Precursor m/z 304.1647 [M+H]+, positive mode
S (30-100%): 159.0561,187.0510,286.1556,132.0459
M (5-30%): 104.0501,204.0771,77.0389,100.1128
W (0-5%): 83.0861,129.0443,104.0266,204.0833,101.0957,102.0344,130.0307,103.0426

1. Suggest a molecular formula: C16H21N3O3
2. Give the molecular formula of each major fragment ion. 286.1556 C16H20N3O2+, 187.0510 C10H7N2O2+, 159.0561 C9H7N2O+
3. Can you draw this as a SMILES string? C(=O)(Cn1ncc2ccccc2c1=O)NC(C)(C)C(C)(C)O
4. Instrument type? Bruker timsTOF Pro 2
5. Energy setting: stepped 20/40/60 eV
6. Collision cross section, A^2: 255.8
